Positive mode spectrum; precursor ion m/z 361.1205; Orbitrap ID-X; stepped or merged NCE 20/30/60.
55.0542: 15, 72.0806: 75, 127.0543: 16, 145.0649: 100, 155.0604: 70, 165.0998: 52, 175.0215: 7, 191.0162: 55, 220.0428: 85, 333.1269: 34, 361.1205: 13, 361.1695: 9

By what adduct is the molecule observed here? [M+H-H2O]+. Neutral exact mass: 378.1249. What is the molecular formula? C18H22N2O5S. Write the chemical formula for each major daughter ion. 333.1269 C17H21N2O3S+; 220.0428 C11H10NO2S+; 191.0162 C10H7O2S+; 175.0215 C10H7OS+; 127.0543 C10H7+; 72.0806 C4H10N+; 55.0542 C4H7+. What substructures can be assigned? carboxylic acid, amide, sulfonamide, benzene ring. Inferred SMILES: CC(C)(CNC(=O)CCNS(=O)(=O)c1ccc2ccccc2c1)C(=O)O. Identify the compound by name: 2,2-dimethyl-3-[3-(naphthalene-2-sulfonamido)propanamido]propanoic acid.
